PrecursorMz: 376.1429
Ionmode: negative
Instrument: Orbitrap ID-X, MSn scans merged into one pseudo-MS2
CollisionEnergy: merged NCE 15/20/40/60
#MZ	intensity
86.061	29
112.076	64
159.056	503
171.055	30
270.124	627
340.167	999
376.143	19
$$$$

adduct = [M+Cl]-
formula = C19H23N3O3
fragments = 340.167 C19H22N3O3-; 270.124 C15H16N3O2-; 159.056 C9H7N2O-
neutral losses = ClH (hydrogen chloride) to 340.167
groups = amide, benzene ring, pyridine, piperidine
smiles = CCCC(=O)N1CCCC(C(=O)Nc2cccc3c(=O)[nH]ccc23)C1
